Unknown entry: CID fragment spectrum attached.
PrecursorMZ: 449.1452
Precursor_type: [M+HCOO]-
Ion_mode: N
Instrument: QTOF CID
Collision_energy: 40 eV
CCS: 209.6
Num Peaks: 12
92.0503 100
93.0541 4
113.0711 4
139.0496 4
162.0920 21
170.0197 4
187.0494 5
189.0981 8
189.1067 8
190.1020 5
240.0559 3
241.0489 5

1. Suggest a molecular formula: C20H19F3N4O2
2. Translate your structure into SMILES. c1(-c2noc(CNC(C)(C)C(=O)Nc3ccccc3)n2)cccc(C(F)(F)F)c1
